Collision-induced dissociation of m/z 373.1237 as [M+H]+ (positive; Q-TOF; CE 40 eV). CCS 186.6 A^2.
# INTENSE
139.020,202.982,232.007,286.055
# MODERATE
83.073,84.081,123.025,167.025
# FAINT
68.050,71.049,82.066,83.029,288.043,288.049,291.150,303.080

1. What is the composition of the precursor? C16H22FN2O5S+
2. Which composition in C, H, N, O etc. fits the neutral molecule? C16H21FN2O5S
3. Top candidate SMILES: CC(C)C(=O)NC1CCCN(S(=O)(=O)c2ccc(C(=O)O)c(F)c2)C1
